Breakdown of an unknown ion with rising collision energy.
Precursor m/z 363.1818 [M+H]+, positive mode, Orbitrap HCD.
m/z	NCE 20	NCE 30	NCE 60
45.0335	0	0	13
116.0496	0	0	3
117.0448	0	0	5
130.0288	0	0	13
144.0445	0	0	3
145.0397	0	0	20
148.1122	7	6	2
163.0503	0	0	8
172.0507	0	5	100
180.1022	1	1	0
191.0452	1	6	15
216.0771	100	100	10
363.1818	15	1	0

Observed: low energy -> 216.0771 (C11H10N3O2+) base peak; high energy -> 172.0507 (C9H6N3O+) base peak.
Write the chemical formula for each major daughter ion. 216.0771 C11H10N3O2+; 172.0507 C9H6N3O+; 145.0397 C8H5N2O+; 130.0288 C8H4NO+
State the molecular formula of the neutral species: C21H22N4O2
Give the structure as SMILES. CCc1ccc(C2CNCCN2C(=O)c2n[nH]c(=O)c3ccccc23)cc1
